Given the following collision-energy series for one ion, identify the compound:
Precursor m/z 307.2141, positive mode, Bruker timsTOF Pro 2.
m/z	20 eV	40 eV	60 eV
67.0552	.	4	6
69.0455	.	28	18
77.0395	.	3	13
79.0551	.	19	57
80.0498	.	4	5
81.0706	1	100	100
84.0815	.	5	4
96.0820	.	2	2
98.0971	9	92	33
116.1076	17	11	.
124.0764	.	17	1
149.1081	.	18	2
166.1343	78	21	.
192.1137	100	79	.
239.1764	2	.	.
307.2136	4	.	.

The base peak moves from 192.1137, C10H14N3O+, at the lowest energy to 81.0706, C6H9+, at the highest.
In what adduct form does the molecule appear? [M+H]+
Molecular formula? C16H26N4O2
Molecular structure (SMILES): COC1CCC(NC(=O)NC2CCCCC2n2cccn2)C1
